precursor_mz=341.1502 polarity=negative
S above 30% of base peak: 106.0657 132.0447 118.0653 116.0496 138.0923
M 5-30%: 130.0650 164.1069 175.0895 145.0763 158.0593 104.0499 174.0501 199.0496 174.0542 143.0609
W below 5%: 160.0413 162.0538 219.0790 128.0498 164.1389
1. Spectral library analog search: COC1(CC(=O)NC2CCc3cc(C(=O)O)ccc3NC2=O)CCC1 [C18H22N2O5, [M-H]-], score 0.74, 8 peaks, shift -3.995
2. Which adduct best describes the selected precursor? [M-H]-
3. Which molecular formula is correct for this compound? C19H22N2O4
4. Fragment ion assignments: 138.0923 C8H12NO-; 132.0447 C8H6NO-; 118.0653 C8H8N-; 116.0496 C8H6N-; 106.0657 C7H8N-
5. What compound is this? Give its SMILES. O=C(O)c1ccc2c(c1)CCC(NC(=O)C1CCCC13CC3)C(=O)N2
6. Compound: 2-oxo-3-{spiro[2.4]heptane-4-amido}-2,3,4,5-tetrahydro-1H-1-benzazepine-7-carboxylic acid
7. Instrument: Bruker timsTOF Pro 2
8. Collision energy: 60 eV
9. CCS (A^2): 188.6
